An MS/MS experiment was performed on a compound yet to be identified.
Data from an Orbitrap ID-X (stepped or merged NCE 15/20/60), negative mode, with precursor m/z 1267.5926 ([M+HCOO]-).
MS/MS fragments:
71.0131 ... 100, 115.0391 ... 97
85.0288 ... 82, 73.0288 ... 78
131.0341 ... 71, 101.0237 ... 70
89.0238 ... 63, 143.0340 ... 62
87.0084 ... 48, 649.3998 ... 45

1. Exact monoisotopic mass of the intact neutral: 1222.5982
2. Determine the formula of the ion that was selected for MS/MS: C59H95O29-
3. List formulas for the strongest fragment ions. 131.0341 C5H7O4-, 115.0391 C5H7O3-, 85.0288 C4H5O2-, 73.0288 C3H5O2-, 71.0131 C3H3O2-
4. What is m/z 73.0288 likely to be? C3H5O2-
5. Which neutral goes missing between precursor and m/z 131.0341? C54H88O25
6. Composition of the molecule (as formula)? C58H94O27
7. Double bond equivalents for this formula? 12
8. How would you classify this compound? Lipids and lipid-like molecules > Prenol lipids
9. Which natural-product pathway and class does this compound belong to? Terpenoids; Triterpenoids; Oleanane triterpenoids
10. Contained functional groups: ester, alcohol, glycoside
11. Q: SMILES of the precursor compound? CC1OC(OC2C(OC(=O)C34CCC(C)(C)CC3C3=CCC5C6(C)CC(O)C(OC7OC(CO)C(O)C(O)C7O)C(C)(CO)C6CCC5(C)C3(C)CC4)OC(CO)C(O)C2O)C(O)C(OC2OCC(O)(CO)C2O)C1OC1OCC(O)C(O)C1O
12. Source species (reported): Polygala japonica
